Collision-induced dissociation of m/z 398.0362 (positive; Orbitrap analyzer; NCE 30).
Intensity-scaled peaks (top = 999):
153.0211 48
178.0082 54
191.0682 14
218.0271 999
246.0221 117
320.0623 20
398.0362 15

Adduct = [M+H]+
Formula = C19H12ClN3O3S
Smiles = c1ccc(-c2noc(Cc3nc(-c4ccc5c(c4)OCO5)cs3)n2)c(Cl)c1
